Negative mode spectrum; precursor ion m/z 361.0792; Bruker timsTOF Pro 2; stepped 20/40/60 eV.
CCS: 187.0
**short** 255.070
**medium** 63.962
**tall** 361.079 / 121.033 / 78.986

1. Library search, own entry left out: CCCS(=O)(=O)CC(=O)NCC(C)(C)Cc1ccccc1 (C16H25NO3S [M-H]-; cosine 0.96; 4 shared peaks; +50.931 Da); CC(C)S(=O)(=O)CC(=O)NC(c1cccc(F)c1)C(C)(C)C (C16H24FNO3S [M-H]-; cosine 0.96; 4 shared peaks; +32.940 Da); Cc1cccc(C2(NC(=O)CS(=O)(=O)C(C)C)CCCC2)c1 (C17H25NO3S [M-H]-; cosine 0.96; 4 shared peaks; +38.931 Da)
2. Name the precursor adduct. [M-H]-
3. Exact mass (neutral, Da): 362.0867
4. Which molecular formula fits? C15H20ClFN2O3S
5. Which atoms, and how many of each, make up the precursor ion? C15H19ClFN2O3S-
6. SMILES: C(C(=O)NC1CCN(c2ccc(F)c(Cl)c2)C1)S(=O)(=O)C(C)C
7. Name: N-[1-(3-chloro-4-fluorophenyl)pyrrolidin-3-yl]-2-(propane-2-sulfonyl)acetamide
